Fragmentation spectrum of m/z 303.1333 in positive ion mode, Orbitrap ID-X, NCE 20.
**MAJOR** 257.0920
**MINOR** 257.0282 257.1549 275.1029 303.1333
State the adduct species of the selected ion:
[M+H]+
Theoretical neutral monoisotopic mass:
302.1267
Best-fit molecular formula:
C16H18N2O4
Peak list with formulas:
257.0920 C14H13N2O3+
Which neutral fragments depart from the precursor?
C2H6O (ethanol) to 257.0920
In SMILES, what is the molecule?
c1c(OC)cccc1-n1nc(C(=O)OCC)c(C(C)=O)c1C
